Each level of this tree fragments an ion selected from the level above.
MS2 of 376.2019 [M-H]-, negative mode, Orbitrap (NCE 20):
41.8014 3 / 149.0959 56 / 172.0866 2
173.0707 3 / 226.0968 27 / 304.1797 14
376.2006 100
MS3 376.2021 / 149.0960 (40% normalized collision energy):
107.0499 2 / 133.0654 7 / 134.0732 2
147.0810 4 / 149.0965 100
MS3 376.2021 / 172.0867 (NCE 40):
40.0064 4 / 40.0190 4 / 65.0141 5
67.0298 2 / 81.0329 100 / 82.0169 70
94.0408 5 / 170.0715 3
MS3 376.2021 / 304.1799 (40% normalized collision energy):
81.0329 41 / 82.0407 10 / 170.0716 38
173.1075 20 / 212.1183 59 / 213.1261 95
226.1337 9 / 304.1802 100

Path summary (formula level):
C23H26N3O2-, minus C13H16O2 gives C10H10N3-
C23H26N3O2-, minus C3H4O2 gives C20H22N3-
FORMULA: C23H27N3O2
SMILES: N(C(=O)C(C)Oc1cc(C)ccc1C(C)C)c1ccnn1Cc1ccccc1
